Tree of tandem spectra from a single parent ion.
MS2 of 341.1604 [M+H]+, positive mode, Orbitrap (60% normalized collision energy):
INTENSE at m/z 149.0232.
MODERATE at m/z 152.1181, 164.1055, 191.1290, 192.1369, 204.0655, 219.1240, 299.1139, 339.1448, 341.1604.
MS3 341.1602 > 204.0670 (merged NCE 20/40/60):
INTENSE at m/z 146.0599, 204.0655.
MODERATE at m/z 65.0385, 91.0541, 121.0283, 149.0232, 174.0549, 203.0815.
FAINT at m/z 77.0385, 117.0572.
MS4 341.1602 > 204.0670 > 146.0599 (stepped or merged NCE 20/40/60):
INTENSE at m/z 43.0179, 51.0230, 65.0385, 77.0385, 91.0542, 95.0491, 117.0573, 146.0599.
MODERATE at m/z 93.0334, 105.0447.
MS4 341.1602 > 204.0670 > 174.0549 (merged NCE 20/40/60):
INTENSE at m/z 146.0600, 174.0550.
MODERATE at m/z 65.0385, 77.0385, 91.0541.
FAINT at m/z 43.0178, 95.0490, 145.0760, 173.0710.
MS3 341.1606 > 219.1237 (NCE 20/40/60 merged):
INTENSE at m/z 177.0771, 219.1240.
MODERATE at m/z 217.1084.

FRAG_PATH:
C18H21N4O3+ -(C7H6O2)-> C11H15N4O+
Assigned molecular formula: C18H20N4O3. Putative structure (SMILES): Cc1nc(N2CCCC2)nc(C)c1NC(=O)c1ccc2c(c1)OCO2.
